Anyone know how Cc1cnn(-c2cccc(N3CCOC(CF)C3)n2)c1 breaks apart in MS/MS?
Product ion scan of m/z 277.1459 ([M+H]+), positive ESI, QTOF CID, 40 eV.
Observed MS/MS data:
intense (30-100%):
104.0501, 119.0617, 131.0626, 132.0688, 157.0733, 158.0747, 187.0985, 195.0928, 199.0986, 201.1138, 213.1141, 277.1469
CCS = 161.1
